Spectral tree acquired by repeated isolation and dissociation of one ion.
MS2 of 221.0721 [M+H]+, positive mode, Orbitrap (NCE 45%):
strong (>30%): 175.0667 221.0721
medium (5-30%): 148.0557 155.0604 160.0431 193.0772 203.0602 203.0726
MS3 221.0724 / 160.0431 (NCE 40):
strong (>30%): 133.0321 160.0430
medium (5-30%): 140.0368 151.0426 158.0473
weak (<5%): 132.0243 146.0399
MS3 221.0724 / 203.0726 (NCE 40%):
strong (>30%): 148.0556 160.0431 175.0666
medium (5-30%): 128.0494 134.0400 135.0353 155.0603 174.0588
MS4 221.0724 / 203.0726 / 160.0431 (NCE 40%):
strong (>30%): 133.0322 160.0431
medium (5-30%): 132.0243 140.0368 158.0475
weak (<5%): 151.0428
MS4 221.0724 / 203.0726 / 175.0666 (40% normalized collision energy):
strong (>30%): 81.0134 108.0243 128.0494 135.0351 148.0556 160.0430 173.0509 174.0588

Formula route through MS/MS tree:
C11H10FN2O2+, minus C2H5O2 gives C9H5FN2+
Formula	C11H9FN2O2
Smiles	Cc1nc2cc(F)cc(C(=O)O)c2nc1C
Name	7-fluoro-2,3-dimethylquinoxaline-5-carboxylic acid
